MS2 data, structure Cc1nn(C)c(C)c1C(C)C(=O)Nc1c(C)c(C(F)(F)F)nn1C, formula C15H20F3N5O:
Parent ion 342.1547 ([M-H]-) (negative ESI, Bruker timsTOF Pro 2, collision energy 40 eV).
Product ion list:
| m/z | rel. int. |
|---|---|
| 163.0364 | 35 |
| 164.0439 | 4 |
| 178.0606 | 100 |
| 190.0238 | 7 |
| 206.0547 | 4 |
| 232.0700 | 4 |
| 324.1446 | 3 |
| 342.1562 | 73 |
